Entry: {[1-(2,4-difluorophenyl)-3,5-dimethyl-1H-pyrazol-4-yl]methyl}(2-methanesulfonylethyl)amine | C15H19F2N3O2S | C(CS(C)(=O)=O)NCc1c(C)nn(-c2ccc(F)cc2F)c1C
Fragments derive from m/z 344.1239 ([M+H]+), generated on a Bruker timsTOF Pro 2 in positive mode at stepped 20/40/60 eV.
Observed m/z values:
strong (>30%): 221.0889 [C12H11F2N2+]
medium (5-30%): 133.0450 136.0426 [C4H10NO2S+] 154.0467 179.0539 180.0619 194.0777 201.0818 [C12H10FN2+] 209.0888 [C11H11F2N2+] 344.1246 [C15H20F2N3O2S+]
Collision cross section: 170.4
